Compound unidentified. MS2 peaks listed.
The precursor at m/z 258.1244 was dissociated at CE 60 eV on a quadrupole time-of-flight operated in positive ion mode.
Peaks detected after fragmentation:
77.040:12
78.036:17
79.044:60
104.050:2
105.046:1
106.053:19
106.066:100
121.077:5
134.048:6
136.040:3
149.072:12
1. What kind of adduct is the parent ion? [M+H]+
2. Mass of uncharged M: 257.1164
3. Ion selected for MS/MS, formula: C14H16N3O2+
4. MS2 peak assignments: 106.066 C7H8N+, 106.053 C6H6N2+, 79.044 C5H5N+
5. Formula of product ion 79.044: C5H5N+
6. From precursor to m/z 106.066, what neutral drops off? C7H8N2O2
7. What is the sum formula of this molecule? C14H15N3O2
8. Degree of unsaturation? 9
9. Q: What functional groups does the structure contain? amide, pyridine
10. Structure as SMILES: CC(NC(=O)c1cc(C2CC2)on1)c1cccnc1
